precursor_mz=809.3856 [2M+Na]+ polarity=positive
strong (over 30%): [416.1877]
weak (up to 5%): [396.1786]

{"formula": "C19H25F2N5O2", "instrument": "Bruker timsTOF Pro 2", "collision_energy": "60 eV", "ccs": "267.3"}
